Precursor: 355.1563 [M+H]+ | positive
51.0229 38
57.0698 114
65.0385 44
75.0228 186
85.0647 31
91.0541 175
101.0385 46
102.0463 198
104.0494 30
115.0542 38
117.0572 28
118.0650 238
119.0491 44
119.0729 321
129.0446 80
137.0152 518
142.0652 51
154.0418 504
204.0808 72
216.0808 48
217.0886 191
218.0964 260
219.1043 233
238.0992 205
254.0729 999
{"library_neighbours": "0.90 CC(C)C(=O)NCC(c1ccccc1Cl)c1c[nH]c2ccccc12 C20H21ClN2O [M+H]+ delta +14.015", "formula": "C21H23ClN2O", "class": "Organoheterocyclic compounds > Indoles and derivatives > Indoles", "smiles": "CC(C)CC(=O)NCC(c1ccccc1Cl)c1c[nH]c2ccccc12", "instrument": "Orbitrap ID-X, MSn scans merged into one pseudo-MS2", "collision_energy": "NCE 15/20/30/40/60 merged"}
